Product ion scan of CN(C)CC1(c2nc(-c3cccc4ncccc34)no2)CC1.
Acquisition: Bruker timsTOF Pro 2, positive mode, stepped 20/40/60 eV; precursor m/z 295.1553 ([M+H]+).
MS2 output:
strong (>30%): 126.092 128.050 295.156
medium (5-30%): 101.038 154.053 155.061 250.097
